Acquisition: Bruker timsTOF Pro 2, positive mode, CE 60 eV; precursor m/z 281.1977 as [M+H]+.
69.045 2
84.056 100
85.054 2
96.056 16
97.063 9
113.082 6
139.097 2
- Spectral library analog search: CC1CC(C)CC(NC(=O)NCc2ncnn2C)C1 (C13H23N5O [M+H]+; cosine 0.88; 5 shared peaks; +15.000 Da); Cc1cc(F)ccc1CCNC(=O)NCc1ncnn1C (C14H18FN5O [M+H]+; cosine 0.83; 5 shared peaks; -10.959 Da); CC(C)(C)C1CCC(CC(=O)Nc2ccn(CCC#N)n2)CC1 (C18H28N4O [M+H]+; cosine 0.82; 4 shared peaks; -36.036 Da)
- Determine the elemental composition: C14H24N4O2
- Which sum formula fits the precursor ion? C14H25N4O2+
- What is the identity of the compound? 2-(cycloheptyloxy)-N-[(4-methyl-4H-1,2,4-triazol-3-yl)methyl]propanamide
- SMILES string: CC(OC1CCCCCC1)C(=O)NCc1nncn1C
